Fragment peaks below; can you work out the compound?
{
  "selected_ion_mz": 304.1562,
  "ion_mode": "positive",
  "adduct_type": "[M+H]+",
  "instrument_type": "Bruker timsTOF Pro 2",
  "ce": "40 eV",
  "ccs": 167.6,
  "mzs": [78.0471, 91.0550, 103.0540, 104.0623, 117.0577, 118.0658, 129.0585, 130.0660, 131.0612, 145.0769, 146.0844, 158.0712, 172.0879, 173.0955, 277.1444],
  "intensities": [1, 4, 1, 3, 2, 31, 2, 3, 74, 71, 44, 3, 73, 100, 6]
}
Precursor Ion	C18H18N5+
Neutral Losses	CHN (hydrogen cyanide) to 277.1444
Diagnostic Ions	91.0550 = benzyl/tropylium
Formula	C18H17N5
Rdbe	13
Groups	aniline nitrogen, nitrile, benzene ring
Smiles	Cc1cc(CNc2ccc(CC#N)cc2)ccc1-n1cncn1
